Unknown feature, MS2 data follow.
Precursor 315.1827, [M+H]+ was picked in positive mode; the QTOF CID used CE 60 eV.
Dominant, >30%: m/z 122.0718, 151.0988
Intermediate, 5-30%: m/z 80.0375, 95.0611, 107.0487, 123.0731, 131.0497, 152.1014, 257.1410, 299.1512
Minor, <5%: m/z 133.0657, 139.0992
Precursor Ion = C17H23N4O2+
Diagnostic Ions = 107.0487 = hydroxybenzyl
Formula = C17H22N4O2
Groups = methoxy, aniline nitrogen, benzene ring, pyrimidine
Smiles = c1c2c(cc(OC)c1OC)CN(c1ccnc(N(C)C)n1)CC2
